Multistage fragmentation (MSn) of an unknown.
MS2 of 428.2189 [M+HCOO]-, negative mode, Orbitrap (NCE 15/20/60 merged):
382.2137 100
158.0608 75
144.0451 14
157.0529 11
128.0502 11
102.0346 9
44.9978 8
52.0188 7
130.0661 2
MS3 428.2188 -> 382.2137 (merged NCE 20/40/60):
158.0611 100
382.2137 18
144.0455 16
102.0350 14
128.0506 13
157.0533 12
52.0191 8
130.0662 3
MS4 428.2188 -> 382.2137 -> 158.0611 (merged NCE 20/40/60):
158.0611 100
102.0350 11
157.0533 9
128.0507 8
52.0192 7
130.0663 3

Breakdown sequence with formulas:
C23H30N3O5- -(CH2O2)-> C22H28N3O3- -(C12H20N2O2)-> C10H8NO-
formula	C22H29N3O3
smiles	O=C(Cn1ccc(=O)c2ccccc21)NCC1(N2CCOCC2)CCCCC1
